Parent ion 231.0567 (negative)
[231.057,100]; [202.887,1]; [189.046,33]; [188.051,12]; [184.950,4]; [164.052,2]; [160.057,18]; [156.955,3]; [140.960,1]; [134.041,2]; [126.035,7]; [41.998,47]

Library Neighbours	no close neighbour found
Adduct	[M-H]-
Formula	C12H9FN2O2
Class	Indoles and derivatives / Indoles
Groups	imide; benzene ring; indole; aryl fluoride
Smiles	O=C1CC(c2c[nH]c3ccc(F)cc23)C(=O)N1
Instrument	Orbitrap ID-X
Collision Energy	NCE 20/30/60 merged
